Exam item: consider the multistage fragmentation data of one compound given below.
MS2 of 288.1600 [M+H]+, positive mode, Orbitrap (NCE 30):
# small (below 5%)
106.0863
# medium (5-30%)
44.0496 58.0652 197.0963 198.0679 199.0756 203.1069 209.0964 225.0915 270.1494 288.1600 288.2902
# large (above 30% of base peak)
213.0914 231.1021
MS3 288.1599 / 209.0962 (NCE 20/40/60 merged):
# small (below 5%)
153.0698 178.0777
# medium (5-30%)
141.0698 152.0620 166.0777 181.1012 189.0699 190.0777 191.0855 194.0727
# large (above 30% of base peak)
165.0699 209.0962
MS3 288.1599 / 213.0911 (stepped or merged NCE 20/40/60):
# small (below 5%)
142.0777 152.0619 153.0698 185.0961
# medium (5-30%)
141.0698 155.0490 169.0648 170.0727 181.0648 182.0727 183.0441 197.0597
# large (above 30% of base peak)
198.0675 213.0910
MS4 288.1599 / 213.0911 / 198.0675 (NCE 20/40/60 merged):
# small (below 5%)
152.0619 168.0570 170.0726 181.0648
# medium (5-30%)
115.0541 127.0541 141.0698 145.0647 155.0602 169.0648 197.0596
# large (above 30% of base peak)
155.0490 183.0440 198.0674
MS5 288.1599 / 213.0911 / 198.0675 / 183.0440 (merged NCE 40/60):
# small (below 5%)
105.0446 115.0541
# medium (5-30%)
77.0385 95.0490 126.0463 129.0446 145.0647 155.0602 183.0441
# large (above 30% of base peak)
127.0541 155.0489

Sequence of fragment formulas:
C17H22NO3+, minus C2H9NO2 gives C15H13O+
C17H22NO3+, minus C3H9NO gives C14H13O2+, minus CH3 gives C13H10O2+, minus CH3 gives C12H7O2+
- What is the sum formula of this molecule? C17H21NO3
- Predicted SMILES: COc1ccc2c3c1OC1CC(O)C=CC31CCN(C)C2
- Name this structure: galanthamine
- Which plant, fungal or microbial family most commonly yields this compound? Amaryllidaceae
